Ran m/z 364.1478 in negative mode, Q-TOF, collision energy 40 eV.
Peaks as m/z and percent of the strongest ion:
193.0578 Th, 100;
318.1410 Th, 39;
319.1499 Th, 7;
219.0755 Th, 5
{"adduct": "[M+HCOO]-", "neutral_mass": "319.1496", "precursor_ion": "C18H20F2N3O3-", "fragments": "318.1410 C17H18F2N3O-; 219.0755 C12H9F2N2-; 193.0578 C10H7F2N2-", "neutral_losses": "CH2O2 (formic acid from the adduct) to 318.1410", "formula": "C17H19F2N3O", "rdbe": "9", "groups": "amide, aniline nitrogen, benzene ring, pyridine, piperidine, aryl fluoride", "smiles": "CC(=O)NC1CCCN(c2cc(C)nc3c(F)c(F)ccc23)C1"}
